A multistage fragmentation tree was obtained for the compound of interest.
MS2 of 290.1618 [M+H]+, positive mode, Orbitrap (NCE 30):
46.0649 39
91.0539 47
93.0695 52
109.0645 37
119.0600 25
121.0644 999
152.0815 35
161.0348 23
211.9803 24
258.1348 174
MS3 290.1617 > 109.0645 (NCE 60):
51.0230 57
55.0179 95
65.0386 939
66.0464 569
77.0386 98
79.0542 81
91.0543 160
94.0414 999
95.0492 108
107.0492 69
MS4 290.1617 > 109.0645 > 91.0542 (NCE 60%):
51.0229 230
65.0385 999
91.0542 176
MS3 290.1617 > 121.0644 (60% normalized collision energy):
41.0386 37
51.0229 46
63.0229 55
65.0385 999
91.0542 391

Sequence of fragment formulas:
C14H20N5O2+ -(C7H11N5O)-> C7H9O+ -(H2O)-> C7H7+
C14H20N5O2+ -(C6H11N5O)-> C8H9O+
Neutral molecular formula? C14H19N5O2
Can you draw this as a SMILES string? c1c(CNC(=O)N(C)C)nnn1Cc1ccccc1OC
